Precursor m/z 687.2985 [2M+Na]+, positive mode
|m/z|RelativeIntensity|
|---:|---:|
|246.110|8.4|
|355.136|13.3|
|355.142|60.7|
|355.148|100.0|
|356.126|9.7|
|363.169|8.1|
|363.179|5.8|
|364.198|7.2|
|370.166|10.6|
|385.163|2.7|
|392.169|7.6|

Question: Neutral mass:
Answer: 332.1536
Question: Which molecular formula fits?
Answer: C18H21FN2O3
Question: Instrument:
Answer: Bruker timsTOF Pro 2
Question: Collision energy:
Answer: 40 eV
Question: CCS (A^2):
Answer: 251.6
